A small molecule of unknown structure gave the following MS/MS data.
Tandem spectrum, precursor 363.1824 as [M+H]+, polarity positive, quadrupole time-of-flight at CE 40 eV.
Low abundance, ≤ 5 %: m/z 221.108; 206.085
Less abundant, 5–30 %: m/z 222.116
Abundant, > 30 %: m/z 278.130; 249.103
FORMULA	C21H22N4O2
GROUPS	amide, lactam, benzene ring, imidazole
SMILES	CCN1CN(C(=O)c2ccc3c(c2)ncn3-c2cc(C)ccc2C)CC1=O
NAME	1-[1-(2,5-dimethylphenyl)-1H-1,3-benzodiazole-5-carbonyl]-3-ethylimidazolidin-4-one
